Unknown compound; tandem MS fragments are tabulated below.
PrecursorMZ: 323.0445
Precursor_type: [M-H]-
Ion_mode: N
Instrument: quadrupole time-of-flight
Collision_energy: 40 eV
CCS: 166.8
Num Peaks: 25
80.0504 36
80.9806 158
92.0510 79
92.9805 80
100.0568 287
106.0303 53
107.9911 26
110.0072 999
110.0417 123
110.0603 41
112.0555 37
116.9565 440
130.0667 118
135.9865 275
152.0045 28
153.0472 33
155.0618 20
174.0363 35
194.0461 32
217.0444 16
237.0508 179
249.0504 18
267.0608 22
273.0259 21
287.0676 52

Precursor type [M-H]-; M(neutral) = 323.0445 + 1.0073 = 324.0518 Da.
Mass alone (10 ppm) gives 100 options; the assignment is C12H15ClF2N2O2S, error +2.1 ppm, RDBE 5.
Key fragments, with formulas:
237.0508 C11H10FN2OS-, loss of CH4ClFO
135.9865 C6H2NOS-, loss of C6H12ClF2NO
110.0072 C5H4NS-, loss of C7H10ClF2NO2
100.0568 C5H7FN-, loss of C7H7ClFNO2S
80.9806 C4HS-, loss of C8H13ClF2N2O2
The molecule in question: N-[(5-chlorothiophen-2-yl)methyl]-4,4-difluoro-3-(hydroxymethyl)piperidine-1-carboxamide (C12H15ClF2N2O2S), SMILES O=C(NCc1ccc(Cl)s1)N1CCC(F)(F)C(CO)C1.
WARNING: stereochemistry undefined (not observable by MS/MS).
